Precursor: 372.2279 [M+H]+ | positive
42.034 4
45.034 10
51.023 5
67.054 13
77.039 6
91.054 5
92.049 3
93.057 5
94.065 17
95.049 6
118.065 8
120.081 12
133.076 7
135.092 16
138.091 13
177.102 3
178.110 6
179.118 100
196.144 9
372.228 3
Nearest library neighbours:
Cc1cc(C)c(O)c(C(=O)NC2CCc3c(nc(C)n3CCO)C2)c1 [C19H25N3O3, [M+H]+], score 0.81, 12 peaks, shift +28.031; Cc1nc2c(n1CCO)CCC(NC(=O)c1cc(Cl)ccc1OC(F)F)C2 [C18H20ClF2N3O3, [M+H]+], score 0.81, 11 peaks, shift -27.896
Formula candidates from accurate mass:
C21H29N3O3 (-0.7 ppm), C13H31ClFN7O2 (-1.5 ppm), C16H30ClN7O (+1.6 ppm); 19 CHNOPSFCl formulas within 5 ppm
What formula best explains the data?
C21H29N3O3
Annotate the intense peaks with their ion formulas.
179.118 C10H15N2O+, 135.092 C8H11N2+, 94.065 C6H8N+
Can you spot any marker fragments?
77.039 = phenyl
What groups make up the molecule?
amide, alcohol, benzene ring, imidazole
Compound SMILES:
Cc1nc2c(n1CCO)CCC(NC(=O)Cc1cccc(OC(C)C)c1)C2
Instrument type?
Orbitrap ID-X, MSn scans merged into one pseudo-MS2
Which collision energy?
NCE 20/40/45/60 merged
